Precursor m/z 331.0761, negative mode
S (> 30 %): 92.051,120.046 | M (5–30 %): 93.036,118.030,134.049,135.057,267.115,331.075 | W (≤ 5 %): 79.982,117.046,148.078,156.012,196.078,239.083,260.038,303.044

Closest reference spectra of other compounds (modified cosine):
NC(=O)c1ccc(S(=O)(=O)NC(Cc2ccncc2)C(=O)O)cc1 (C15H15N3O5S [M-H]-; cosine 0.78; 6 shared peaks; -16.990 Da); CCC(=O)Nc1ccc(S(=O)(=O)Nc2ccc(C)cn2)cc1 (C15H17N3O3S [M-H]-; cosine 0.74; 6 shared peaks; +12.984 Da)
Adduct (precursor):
[M-H]-
Elemental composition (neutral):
C16H16N2O4S
SMILES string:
NS(=O)(=O)c1ccc(C(=O)NC2CCOc3ccccc32)cc1
Instrument:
Bruker timsTOF Pro 2
CE:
40 eV
CCS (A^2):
189.0
